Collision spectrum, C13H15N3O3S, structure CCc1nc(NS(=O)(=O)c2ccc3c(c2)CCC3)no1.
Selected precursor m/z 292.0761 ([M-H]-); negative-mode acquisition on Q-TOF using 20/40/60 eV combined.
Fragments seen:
181.033	100
221.039	29
292.077	22
117.071	14
63.963	6
133.067	3
CCS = 171.4
